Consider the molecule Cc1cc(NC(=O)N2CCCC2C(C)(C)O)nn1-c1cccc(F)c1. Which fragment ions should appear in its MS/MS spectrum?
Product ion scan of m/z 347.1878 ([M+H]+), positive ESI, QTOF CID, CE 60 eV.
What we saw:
- strong (over 30%): 112.113, 218.073, 148.056, 135.048, 97.089, 96.082, 84.081, 149.053
- medium (5 to 30%): 175.065, 95.086, 151.068, 150.072, 163.067, 122.041, 95.030, 160.044, 190.078, 192.094, 110.097, 67.055
Collision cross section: 186.8
